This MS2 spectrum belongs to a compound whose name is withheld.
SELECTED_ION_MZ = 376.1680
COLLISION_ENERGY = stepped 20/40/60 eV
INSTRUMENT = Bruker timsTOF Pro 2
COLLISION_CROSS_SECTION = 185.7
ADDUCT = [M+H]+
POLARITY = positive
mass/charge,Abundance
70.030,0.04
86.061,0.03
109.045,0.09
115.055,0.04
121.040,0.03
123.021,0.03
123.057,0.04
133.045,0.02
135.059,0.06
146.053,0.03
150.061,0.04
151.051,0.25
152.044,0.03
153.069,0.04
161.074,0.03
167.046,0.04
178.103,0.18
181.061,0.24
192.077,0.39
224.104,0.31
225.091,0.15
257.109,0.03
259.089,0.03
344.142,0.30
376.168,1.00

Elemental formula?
C19H22FN3O4
Annotation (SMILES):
COCCn1nc(C(=O)N2CCOC(c3cccc(F)c3)C2C)ccc1=O
Which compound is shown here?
rac-6-[(2R,3R)-2-(3-fluorophenyl)-3-methylmorpholine-4-carbonyl]-2-(2-methoxyethyl)-2,3-dihydropyridazin-3-one
